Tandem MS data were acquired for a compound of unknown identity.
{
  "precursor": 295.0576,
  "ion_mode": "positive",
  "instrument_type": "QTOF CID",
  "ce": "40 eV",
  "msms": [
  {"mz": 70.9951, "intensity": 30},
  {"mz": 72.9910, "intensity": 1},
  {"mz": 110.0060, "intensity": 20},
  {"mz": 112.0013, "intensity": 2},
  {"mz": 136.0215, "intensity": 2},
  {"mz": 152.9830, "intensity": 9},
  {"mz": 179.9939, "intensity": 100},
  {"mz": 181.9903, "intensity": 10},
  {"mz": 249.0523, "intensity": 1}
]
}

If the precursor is [M+H]+, then M = 295.0576 - 1.0073 = 294.0503 Da.
For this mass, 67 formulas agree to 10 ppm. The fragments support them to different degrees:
C9H11FN2O8 +1.3 ppm, 63%
C7H13F3N2O5S +2.0 ppm, 80%
C13H14N2O2S2 +2.2 ppm, 94%
The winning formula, C13H14N2O2S2, shows a +2.2 ppm deviation and RDBE 8.
Reading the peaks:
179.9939 C8H6NS2+, loss of C5H9NO2
110.0060 C5H4NS+, loss of C8H11NO2S
Fragment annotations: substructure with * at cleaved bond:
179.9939 *Cc1csc(-c2cccs2)n1
Our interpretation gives 1-{[2-(thiophen-2-yl)-1,3-thiazol-4-yl]methyl}pyrrolidine-2-carboxylic acid (C13H14N2O2S2): O=C(O)C1CCCN1Cc1csc(-c2cccs2)n1
